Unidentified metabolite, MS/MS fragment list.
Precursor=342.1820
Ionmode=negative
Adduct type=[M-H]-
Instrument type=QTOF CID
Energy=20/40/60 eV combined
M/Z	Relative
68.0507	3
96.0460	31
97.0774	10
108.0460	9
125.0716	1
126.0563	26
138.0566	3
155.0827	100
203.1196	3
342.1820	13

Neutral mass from [M-H]-: 342.1820 + 1.0073 = 343.1893 Da.
10 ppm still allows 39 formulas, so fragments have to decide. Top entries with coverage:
C19H25N3O3 -0.9 ppm, 100%
C14H26ClN7O +1.6 ppm, 100%
C13H26N7O2P +2.1 ppm, 100%
C12H22FN9O2 +3.6 ppm, 100%
Tie-break: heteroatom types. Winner C19H25N3O3 (-0.9 ppm, RDBE 9); runner-up C14H26ClN7O needs more element kinds.
Major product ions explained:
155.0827 C7H11N2O2-, loss of C12H13NO
126.0563 C6H8NO2-, loss of C13H16N2O
108.0460 C6H6NO-, loss of C13H18N2O2
97.0774 C5H9N2-, loss of C14H15NO3
96.0460 C5H6NO-, loss of C14H18N2O2
Formula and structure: C19H25N3O3; O=C1COC2(CCN(C(=O)NCC3CC(c4ccccc4)C3)CC2)N1
